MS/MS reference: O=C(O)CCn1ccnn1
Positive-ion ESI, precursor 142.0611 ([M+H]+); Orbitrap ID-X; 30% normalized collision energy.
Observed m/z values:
142.0608; 14 = C5H8N3O2+
73.0280; 27 = C3H5O2+
70.0396; 100 = C2H4N3+
55.0176; 6 = C3H3O+
45.0333; 6 = C2H5O+
43.0177; 2 = C2H3O+
